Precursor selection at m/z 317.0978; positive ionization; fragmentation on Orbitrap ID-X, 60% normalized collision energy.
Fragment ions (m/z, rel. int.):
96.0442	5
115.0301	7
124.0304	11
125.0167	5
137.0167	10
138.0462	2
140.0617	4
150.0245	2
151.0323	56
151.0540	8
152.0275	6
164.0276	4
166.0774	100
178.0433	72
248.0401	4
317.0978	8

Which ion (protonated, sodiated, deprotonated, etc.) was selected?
[M+H]+
So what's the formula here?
C14H13FN6S
Structure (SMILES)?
Fc1cnc(N2CCN(c3nc4cnccc4s3)CC2)nc1
